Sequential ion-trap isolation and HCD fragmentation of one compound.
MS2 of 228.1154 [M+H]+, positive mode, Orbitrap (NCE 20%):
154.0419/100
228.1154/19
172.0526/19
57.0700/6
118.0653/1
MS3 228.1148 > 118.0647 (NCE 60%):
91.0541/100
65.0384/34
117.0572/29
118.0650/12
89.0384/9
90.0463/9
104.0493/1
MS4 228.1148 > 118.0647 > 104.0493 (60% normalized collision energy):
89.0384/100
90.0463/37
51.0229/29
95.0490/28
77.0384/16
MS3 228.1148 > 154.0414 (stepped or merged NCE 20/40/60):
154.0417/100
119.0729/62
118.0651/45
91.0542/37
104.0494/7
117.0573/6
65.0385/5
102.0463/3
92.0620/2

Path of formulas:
C12H19ClNO+ -(C4H11ClO)-> C8H8N+ -(CH2)-> C7H6N+
C12H19ClNO+ -(C4H10O)-> C8H9ClN+
formula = C12H18ClNO
class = Benzene and substituted derivatives / Halobenzenes
name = 2-(tert-butylamino)-1-(2-chlorophenyl)ethanol
smiles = CC(C)(C)NCC(O)c1ccccc1Cl
